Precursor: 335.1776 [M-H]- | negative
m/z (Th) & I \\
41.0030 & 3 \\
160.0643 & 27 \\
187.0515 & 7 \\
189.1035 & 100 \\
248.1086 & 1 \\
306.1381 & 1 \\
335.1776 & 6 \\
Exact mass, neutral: 336.1838
Deduce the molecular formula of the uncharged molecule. C21H24N2O2
Structure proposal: CCN1C(=O)CCc2cc(NC(=O)CCCc3ccccc3)ccc21
Structure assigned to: N-(1-ethyl-2-oxo-1,2,3,4-tetrahydroquinolin-6-yl)-4-phenylbutanamide
Instrument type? Orbitrap ID-X
Which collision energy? NCE 45
